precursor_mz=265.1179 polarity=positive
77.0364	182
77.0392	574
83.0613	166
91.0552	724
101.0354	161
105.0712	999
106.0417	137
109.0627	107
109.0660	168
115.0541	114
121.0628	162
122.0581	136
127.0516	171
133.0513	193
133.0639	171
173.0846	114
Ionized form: [M+H]+. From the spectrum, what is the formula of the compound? C13H16N2O4. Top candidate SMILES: COCc1nn(CCOc2ccccc2C)c(=O)o1. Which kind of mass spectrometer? Bruker timsTOF Pro 2. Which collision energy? 40 eV. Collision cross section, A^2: 159.5.
